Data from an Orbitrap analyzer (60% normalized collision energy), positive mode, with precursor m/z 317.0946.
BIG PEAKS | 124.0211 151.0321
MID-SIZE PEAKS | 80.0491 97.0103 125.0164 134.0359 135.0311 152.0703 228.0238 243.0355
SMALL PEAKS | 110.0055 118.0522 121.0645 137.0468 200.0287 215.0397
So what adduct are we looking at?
[M+H]+
Formula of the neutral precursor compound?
C16H16N2O3S
Molecular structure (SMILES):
COc1ccc(C2CC(c3ccsc3)=NN2C(C)=O)cc1O
